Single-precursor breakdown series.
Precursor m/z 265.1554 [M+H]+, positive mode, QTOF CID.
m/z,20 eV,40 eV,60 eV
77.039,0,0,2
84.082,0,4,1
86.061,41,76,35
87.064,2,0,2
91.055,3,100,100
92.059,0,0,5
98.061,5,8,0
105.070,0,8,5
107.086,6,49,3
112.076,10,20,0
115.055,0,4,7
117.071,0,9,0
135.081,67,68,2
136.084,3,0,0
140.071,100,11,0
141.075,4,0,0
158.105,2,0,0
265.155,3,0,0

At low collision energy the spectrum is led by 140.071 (C7H10NO2+); at high energy, 91.055 (C7H7+) takes over.
Fragment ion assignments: 140.071 C7H10NO2+, 135.081 C9H11O+, 112.076 C6H10NO+, 107.086 C8H11+, 91.055 C7H7+, 86.061 C4H8NO+. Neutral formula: C14H20N2O3. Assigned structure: Cc1ccc(OC(C)C(=O)NCCCC(N)=O)cc1. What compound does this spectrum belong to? 4-[2-(4-methylphenoxy)propanamido]butanamide.
